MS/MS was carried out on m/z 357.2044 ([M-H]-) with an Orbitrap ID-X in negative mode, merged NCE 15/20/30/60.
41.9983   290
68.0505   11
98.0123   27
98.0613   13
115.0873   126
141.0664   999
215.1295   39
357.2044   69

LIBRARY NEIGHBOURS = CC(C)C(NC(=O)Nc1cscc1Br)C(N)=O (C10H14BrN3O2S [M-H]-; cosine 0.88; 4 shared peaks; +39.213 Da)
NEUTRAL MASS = 358.2117
CANDIDATE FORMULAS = C18H26N6O2 (-0.1 ppm), C13H27ClN10 (+2.3 ppm), C13H26F4N6O (+3.5 ppm); 18 CHNOPSFCl formulas within 5 ppm
FORMULA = C18H26N6O2
RDBE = 9
GROUPS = amide, urea, pyridine, pyrazole
NAME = (2S)-2-({[1-(4-methylpyridin-2-yl)-5-propyl-1H-pyrazol-4-yl]carbamoyl}amino)pentanamide
SMILES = CCCc1c(NC(=O)NC(CCC)C(N)=O)cnn1-c1cc(C)ccn1
